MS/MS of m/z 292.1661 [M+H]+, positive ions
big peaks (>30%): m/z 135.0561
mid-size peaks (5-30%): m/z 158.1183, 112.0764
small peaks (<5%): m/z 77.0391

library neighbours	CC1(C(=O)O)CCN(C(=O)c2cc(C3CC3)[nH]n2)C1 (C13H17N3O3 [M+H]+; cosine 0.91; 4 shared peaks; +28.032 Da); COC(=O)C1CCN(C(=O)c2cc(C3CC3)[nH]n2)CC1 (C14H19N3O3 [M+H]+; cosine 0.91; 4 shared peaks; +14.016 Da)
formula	C15H21N3O3
smiles	CCOC(=O)C1CCN(C(=O)c2n[nH]c3c2CCC3)CC1
instrument	Bruker timsTOF Pro 2
collision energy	40 eV
ccs	169.6
